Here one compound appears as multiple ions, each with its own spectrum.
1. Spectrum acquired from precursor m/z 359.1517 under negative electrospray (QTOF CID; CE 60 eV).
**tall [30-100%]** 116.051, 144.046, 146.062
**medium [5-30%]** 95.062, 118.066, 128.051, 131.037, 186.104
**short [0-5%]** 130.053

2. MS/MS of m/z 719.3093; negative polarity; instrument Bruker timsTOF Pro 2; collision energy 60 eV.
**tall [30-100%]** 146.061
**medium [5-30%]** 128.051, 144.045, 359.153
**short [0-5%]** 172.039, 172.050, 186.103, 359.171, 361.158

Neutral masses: 360.1590 from 359.1517 as [M-H]-; 360.1583 from 719.3093 as [2M-H]-.
FORMULA: C21H20N4O2
FRAGMENTS: from the [2M-H]- precursor, 359.153 C21H19N4O2-, 172.039 C10H6NO2-, 146.061 C9H8NO-, 144.045 C9H6NO-, 128.051 C9H6N-
SMILES: Cc1cc(C)n(-c2cccc(NC(=O)C3CC(=O)Nc4ccccc43)c2)n1
